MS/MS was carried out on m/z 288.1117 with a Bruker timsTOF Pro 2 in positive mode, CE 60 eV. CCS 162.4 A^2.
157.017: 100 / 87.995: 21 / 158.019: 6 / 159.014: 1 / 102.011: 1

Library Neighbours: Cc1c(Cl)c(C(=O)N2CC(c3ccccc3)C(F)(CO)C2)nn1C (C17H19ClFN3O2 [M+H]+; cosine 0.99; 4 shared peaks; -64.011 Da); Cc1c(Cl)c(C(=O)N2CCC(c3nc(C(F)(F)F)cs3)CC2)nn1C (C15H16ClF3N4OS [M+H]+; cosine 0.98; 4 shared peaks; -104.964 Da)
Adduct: [M+H]+
Formula: C12H18ClN3O3
Fragments: 157.017 C6H6ClN2O+
Name: 4-chloro-3-[(3R,4S)-3,4-dimethoxypyrrolidine-1-carbonyl]-1,5-dimethyl-1H-pyrazole
Smiles: O(C)C1CN(C(=O)c2nn(C)c(C)c2Cl)CC1OC
